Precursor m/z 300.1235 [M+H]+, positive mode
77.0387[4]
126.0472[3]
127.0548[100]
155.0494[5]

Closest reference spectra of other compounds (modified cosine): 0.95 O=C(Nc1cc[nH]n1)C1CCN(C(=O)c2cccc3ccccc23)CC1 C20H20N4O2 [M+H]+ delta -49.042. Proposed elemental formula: C17H17NO4. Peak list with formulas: 155.0494 C11H7O+; 127.0548 C10H7+; 77.0387 C6H5+. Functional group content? carboxylic acid, amide, alcohol, benzene ring, piperidine. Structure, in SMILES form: O=C(c1ccc2ccccc2c1)N1CCC(O)(C(=O)O)CC1. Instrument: Bruker timsTOF Pro 2. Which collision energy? 60 eV. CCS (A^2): 171.2.
